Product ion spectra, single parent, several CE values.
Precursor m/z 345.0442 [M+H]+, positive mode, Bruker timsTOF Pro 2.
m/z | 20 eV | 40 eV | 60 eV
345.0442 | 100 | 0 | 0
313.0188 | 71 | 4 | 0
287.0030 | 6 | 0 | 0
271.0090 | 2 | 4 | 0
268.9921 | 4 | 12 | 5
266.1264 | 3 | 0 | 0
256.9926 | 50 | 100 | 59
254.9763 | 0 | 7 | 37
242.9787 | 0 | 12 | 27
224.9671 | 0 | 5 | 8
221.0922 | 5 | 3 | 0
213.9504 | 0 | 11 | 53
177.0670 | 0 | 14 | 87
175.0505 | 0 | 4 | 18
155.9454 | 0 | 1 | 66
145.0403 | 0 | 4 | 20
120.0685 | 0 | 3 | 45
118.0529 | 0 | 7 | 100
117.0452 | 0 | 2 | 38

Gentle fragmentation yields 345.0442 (C13H18BrN2O4+) as the main ion, while stronger fragmentation makes 118.0529 (C7H6N2+) the main ion.
1. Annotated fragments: 313.0188 C12H14BrN2O3+, 268.9921 C10H10BrN2O2+, 256.9926 C9H10BrN2O2+, 254.9763 C9H8BrN2O2+, 213.9504 C7H5BrNO2+, 177.0670 C9H9N2O2+, 175.0505 C9H7N2O2+, 155.9454 C5H3BrN+
2. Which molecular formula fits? C13H17BrN2O4
3. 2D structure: COCC1CN(c2nccc(C(=O)OC)c2Br)CCO1
